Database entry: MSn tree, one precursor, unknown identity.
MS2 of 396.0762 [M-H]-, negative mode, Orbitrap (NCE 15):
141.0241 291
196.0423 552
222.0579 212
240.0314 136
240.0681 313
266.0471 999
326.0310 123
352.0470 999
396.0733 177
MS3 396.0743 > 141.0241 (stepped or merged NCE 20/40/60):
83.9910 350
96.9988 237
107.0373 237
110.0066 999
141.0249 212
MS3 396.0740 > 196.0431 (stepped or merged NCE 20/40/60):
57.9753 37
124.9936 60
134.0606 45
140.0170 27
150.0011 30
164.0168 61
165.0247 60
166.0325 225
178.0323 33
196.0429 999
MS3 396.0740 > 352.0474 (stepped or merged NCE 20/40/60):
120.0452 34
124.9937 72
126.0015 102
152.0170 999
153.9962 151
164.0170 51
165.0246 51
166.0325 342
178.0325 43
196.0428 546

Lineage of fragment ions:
C17H18NO8S- -(C8H8O6)-> C9H10NO2S-
C17H18NO8S- -(C2H4O)-> C15H14NO7S-
FORMULA: C17H19NO8S
CLASS: Organic acids and derivatives > Carboxylic acids and derivatives > Amino acids, peptides, and analogues
SMILES: Cc1oc(=O)oc1COC(=O)C1=C(C2CCCO2)SC2C(C(C)O)C(=O)N12
